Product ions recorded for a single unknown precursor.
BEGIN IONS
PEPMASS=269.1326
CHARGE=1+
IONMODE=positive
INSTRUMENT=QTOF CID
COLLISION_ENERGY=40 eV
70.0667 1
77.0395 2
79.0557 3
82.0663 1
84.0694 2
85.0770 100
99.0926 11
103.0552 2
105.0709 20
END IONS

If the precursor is [M+H]+, then M = 269.1326 - 1.0073 = 268.1253 Da.
formula_candidates=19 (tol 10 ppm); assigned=C13H20N2O2S; error=+2.9 ppm; rdbe=5
Assigned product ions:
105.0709 C8H9+, loss of C5H12N2O2S
99.0926 C5H11N2+, loss of C8H10O2S
85.0770 C4H9N2+, loss of C9H12O2S
Interpreted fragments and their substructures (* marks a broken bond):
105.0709 *c1ccc(C)c(C)c1
99.0926 *N1CCNC(C)C1
85.0770 *C1CN(*)CCN1
Compound: Cc1ccc(S(=O)(=O)N2CCNC(C)C2)cc1C; Formula: C13H20N2O2S
